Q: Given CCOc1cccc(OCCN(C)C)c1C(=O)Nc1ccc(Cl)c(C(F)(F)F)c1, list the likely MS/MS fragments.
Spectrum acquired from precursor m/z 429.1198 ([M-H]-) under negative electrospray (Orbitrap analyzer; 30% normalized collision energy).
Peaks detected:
medium (5-30%): 180.1023 [C10H14NO2-], 193.9982 [C7H4ClF3N-], 219.9773 [C8H2ClF3NO-], 329.0060, 358.0448
strong (30-100%): 137.0602 [C8H9O2-], 401.0870 [C18H17ClF3N2O3-], 429.1183 [C20H21ClF3N2O3-]
